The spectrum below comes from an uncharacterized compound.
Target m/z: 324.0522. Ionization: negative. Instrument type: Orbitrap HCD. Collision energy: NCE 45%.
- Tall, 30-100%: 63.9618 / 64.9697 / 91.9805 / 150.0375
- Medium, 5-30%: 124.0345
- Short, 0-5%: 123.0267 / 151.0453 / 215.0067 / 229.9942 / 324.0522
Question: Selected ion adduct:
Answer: [M-H]-
Question: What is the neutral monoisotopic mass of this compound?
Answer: 325.0606
Question: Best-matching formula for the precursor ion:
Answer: C15H15FNO2S2-
Question: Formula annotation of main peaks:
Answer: 123.0267 C7H7S-, 91.9805 CH2NO2S-, 64.9697 HO2S-, 63.9618 O2S-
Question: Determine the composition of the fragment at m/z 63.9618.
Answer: O2S-
Question: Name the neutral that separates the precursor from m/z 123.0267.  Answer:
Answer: C8H8FNO2S
Question: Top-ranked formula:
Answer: C15H16FNO2S2
Question: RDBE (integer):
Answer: 8
Question: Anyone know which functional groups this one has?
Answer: sulfonamide, benzene ring, thiophene, aryl fluoride
Question: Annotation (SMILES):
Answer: O=S(=O)(Cc1ccc(F)cc1)NCC1(c2cccs2)CC1
